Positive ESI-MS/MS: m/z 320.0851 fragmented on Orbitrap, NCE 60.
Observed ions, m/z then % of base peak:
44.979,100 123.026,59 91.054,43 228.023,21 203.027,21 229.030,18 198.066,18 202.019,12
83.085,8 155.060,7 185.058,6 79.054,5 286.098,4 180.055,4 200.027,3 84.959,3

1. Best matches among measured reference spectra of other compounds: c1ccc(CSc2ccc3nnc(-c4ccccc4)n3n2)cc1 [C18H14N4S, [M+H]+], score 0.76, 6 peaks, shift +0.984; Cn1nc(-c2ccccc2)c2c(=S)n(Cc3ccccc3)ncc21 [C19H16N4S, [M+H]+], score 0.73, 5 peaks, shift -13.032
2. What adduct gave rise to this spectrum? [M+H]+
3. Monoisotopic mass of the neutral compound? 319.0779
4. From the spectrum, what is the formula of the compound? C18H13N3OS
5. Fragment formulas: 229.030 C11H7N3OS+; 228.023 C11H6N3OS+; 123.026 C7H7S+; 91.054 C7H7+; 44.979 CHS+
6. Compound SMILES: O=c1c2ccccc2nc2ccc(SCc3ccccc3)nn12
